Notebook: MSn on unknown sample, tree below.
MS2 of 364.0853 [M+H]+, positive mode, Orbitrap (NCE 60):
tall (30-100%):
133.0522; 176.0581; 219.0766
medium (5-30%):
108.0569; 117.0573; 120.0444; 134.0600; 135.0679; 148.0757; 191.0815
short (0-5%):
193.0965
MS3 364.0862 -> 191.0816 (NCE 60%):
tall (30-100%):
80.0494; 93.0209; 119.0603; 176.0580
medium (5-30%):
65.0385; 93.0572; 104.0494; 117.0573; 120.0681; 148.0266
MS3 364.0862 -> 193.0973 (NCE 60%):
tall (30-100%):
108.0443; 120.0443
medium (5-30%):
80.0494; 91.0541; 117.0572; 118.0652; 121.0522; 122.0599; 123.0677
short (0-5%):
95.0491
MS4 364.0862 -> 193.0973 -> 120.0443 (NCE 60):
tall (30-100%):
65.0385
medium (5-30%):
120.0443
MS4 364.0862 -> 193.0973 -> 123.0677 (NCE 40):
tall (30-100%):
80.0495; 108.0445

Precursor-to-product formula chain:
C17H16ClFN3O3+ -(C7H5ClFNO)-> C10H11N2O2+
C17H16ClFN3O3+ -(C7H3ClFNO)-> C10H13N2O2+ -(C3H7NO)-> C7H6NO+
C17H16ClFN3O3+ -(C7H3ClFNO)-> C10H13N2O2+ -(C3H4NO)-> C7H9NO+
Q: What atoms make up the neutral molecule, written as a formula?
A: C17H15ClFN3O3
Q: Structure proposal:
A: COc1ccc(C(=O)Nc2cccc(F)c2Cl)cc1N1CCNC1=O
